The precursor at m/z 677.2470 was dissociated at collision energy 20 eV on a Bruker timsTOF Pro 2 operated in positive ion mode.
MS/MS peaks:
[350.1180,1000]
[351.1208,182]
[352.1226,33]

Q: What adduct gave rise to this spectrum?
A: [2M+Na]+
Q: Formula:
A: C16H19F2NO4
